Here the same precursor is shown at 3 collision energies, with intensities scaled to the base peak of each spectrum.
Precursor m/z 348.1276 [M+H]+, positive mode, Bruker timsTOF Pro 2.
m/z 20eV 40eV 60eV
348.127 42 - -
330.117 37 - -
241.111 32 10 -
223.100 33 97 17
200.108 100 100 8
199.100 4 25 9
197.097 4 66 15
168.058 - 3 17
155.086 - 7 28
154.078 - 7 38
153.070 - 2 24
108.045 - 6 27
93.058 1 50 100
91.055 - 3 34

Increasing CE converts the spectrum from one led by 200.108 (C13H14NO+) to one led by 93.058 (C6H7N+).
Question: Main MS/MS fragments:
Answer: 330.117 C18H20NO3S+, 241.111 C15H15NO2+, 200.108 C13H14NO+, 168.058 C12H8O+, 155.086 C12H11+, 154.078 C12H10+, 153.070 C12H9+, 108.045 C6H6NO+
Question: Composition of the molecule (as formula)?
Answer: C18H21NO4S
Question: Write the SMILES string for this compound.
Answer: c1cc(C)cc(Oc2ccc(NC(=O)CS(=O)(=O)CCC)cc2)c1
